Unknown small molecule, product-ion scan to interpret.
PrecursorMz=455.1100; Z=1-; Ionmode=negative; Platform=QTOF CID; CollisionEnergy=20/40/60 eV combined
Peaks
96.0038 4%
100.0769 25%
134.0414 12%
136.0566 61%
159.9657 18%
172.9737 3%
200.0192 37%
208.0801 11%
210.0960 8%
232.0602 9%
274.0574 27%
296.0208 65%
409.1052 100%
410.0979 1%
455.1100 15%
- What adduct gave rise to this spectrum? [M+HCOO]-
- what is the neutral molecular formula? C19H23FN2O3S2
- Predicted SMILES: CC(C)(C)C(=O)NCCc1ccc(S(=O)(=O)N2CCc3cc(F)ccc32)s1
